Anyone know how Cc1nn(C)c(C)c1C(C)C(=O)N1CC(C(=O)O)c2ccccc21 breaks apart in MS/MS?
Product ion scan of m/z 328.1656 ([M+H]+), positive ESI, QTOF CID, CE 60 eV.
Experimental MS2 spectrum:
[80.050, 104] <C5H6N+>
[81.058, 89]
[82.066, 366]
[94.066, 47] <C6H8N+>
[96.081, 97]
[109.077, 56] <C6H9N2+>
[118.066, 46] <C8H8N+>
[121.077, 60] <C7H9N2+>
[122.084, 116] <C7H10N2+>
[123.092, 113] <C7H11N2+>
[137.108, 999] <C8H13N2+>
[144.081, 71] <C10H10N+>
CCS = 174.9
